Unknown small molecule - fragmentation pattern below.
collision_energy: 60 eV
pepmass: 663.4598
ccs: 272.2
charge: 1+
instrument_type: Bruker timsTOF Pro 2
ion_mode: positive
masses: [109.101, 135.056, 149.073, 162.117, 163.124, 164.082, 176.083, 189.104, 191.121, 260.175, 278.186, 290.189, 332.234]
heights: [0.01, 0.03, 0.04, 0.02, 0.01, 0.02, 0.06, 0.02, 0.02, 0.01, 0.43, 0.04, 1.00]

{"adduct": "[2M+H]+", "fragments": "332.234 C19H30N3O2+; 278.186 C15H24N3O2+; 176.083 C9H10N3O+", "formula": "C19H29N3O2", "groups": "amide, alcohol, aniline nitrogen, pyridine, pyrrolidine", "smiles": "c1(N(C)CC2CC2)cc(C(=O)N2CC(C)(C)C(O)C2(C)C)ccn1"}
